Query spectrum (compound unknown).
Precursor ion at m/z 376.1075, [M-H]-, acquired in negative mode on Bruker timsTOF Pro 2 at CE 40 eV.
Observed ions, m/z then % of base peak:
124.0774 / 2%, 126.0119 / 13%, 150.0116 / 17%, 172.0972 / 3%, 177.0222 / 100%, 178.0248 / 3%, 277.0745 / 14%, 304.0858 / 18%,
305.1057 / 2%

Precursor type [M-H]-; M(neutral) = 376.1075 + 1.0073 = 377.1148 Da.
120 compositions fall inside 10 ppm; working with C18H20ClN3O4 (+1.4 ppm; RDBE 10).
Candidate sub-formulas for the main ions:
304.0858 C15H15ClN3O2-, loss of C3H4O2
177.0222 C9H6ClN2-, loss of C9H13NO4
Annotated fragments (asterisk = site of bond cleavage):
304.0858 *N(C(=O)c1cnn(-c2ccc(Cl)cc2)c1)C1CCOCC1
177.0222 *c1cnn(-c2ccc(Cl)cc2)c1
Final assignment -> 3-{1-[1-(4-chlorophenyl)-1H-pyrazol-4-yl]-N-(oxan-4-yl)formamido}propanoic acid, C18H20ClN3O4, O=C(O)CCN(C(=O)c1cnn(-c2ccc(Cl)cc2)c1)C1CCOCC1
